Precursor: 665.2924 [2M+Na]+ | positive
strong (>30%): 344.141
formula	C16H23N3O2S
instrument	Bruker timsTOF Pro 2
collision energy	20 eV
ccs	249.1
